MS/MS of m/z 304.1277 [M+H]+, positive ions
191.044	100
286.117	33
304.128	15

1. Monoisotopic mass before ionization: 303.1195
2. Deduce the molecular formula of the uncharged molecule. C13H16F3N3O2
3. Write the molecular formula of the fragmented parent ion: C13H17F3N3O2+
4. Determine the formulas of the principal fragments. 286.117 C13H15F3N3O+, 191.044 C7H6F3N2O+
5. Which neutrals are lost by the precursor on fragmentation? H2O (water) to 286.117
6. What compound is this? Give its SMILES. Cc1nn(CC(F)(F)F)cc1C(=O)N1CC(O)C2(CC2)C1
7. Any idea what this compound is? 5-[3-methyl-1-(2,2,2-trifluoroethyl)-1H-pyrazole-4-carbonyl]-5-azaspiro[2.4]heptan-7-ol
8. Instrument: Bruker timsTOF Pro 2
9. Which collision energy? 20 eV
10. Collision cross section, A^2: 167.0
